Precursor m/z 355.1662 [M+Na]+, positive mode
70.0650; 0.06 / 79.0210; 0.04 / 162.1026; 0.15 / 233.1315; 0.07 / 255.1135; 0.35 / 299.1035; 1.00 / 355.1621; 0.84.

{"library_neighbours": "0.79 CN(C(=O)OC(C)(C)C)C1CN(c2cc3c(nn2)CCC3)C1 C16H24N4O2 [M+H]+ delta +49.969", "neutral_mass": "332.1770", "formula": "C15H28N2O4S", "neutral_losses": "C4H8 (butene) to 299.1035, C5H8O2 (a Boc group, as isobutene + CO2) to 255.1135", "smiles": "CN(CC1CCN(C(=O)OC(C)(C)C)CC1)S(=O)(=O)C1CC1", "instrument": "Orbitrap ID-X", "collision_energy": "20% (normalized)"}
